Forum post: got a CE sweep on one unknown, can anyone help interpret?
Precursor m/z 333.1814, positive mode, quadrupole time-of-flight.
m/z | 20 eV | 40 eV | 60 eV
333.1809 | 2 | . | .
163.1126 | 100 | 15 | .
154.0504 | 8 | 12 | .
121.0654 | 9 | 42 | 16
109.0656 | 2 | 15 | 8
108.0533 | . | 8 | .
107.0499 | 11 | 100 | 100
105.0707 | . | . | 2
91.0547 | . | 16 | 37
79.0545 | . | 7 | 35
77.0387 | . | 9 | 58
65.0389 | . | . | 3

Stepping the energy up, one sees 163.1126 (C11H15O+) lose its lead to 107.0499 (C7H7O+).
{"adduct": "[M+H]+", "fragments": "163.1126 C11H15O+; 154.0504 C7H8NO3+; 121.0654 C8H9O+; 109.0656 C7H9O+; 107.0499 C7H7O+; 91.0547 C7H7+; 79.0545 C6H7+; 77.0387 C6H5+", "formula": "C18H24N2O4", "smiles": "CC(C)COc1ccccc1CNC(=O)CCN1C(=O)CCC1=O"}
